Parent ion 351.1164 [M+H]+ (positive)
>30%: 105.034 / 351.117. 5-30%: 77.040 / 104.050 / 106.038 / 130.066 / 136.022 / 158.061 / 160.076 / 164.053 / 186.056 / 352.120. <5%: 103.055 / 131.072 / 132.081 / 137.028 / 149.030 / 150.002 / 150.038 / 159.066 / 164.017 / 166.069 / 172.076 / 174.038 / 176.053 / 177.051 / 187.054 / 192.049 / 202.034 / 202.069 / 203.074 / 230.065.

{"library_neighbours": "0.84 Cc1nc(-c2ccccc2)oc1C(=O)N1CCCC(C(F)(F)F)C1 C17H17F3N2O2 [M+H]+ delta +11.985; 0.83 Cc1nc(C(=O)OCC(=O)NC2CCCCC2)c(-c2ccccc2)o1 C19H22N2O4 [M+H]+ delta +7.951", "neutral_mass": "350.1089", "formula": "C20H18N2O2S", "diagnostic_ions": "77.040 = phenyl", "smiles": "Cc1nc(-c2ccccc2)oc1C(=O)N1CCCSc2ccccc21", "instrument": "Bruker timsTOF Pro 2", "collision_energy": "40 eV", "ccs": "179.1"}
